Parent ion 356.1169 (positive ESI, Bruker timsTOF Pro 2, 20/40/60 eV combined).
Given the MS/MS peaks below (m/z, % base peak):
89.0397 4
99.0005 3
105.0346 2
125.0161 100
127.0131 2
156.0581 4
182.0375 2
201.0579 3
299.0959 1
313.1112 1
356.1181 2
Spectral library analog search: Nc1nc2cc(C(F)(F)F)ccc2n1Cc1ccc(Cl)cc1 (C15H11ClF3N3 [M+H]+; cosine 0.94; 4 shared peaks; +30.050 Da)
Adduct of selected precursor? [M+H]+
neutral_monoisotopic_mass: 355.1088
Which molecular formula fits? C19H18ClN3O2
Exercise: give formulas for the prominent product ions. 156.0581 C8H11ClN+, 125.0161 C7H6Cl+, 89.0397 C7H5+
What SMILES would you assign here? n1oc(-c2ccccc2)c(NC(=O)N(C)Cc2cccc(Cl)c2)c1C
